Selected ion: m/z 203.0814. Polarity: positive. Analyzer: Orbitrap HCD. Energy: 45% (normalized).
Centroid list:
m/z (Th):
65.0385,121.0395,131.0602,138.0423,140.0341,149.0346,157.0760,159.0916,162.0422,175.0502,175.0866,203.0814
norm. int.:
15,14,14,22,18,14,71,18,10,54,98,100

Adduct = [M+H]+
Neutral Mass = 202.0742
Precursor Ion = C11H11N2O2+
Fragments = 175.0866 C10H11N2O+, 175.0502 C9H7N2O2+, 159.0916 C10H11N2+, 157.0760 C10H9N2+, 131.0602 C8H7N2+
Neutral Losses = CO (carbon monoxide) to 175.0866, C2H4 (ethylene) to 175.0502, CO2 (carbon dioxide) to 159.0916, CH2O2 (formic acid (or H2O + CO)) to 157.0760
Formula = C11H10N2O2
Groups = carboxylic acid, pyridine, imidazole
Smiles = O=C(O)c1ccc2nc(C3CC3)cn2c1
Name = 2-cyclopropylimidazo[1,2-a]pyridine-6-carboxylic acid
